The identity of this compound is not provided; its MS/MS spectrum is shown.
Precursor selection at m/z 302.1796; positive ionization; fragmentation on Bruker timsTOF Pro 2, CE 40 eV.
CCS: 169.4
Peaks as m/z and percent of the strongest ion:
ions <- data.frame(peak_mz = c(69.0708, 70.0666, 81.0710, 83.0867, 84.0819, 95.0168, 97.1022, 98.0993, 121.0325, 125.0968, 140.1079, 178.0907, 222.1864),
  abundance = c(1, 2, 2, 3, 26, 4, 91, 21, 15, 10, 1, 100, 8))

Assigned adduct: [M+H]+. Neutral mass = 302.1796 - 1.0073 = 301.1723 Da.
Only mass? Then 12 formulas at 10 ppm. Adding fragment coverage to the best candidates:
C11H26F2N3O2P -2.5 ppm, 88%
C13H21F2N5O +3.0 ppm, 93%
C15H27NO3S +3.8 ppm, 93%
C13H24FN5S -4.4 ppm, 93%
C16H20FN5 +6.8 ppm, 90%
C15H27NO3S and C13H21F2N5O explain the fragments about equally well. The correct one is C15H27NO3S (+3.8 ppm, RDBE 3).
So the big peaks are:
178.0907 C7H16NO2S+, loss of C8H12O
125.0968 C8H13O+, loss of C7H15NO2S
121.0325 C4H9O2S+, loss of C11H19NO
97.1022 C7H13+, loss of C8H15NO3S
84.0819 C5H10N+, loss of C10H18O3S
Each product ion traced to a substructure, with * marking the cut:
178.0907 *N(C(C)CS(C)(=O)=O)C1CC1
125.0968 *C(=O)CC1CCCCC1
121.0325 *C(C)CS(C)(=O)=O
97.1022 *CC1CCCCC1
Match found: C15H27NO3S / CC(CS(C)(=O)=O)N(C(=O)CC1CCCCC1)C1CC1
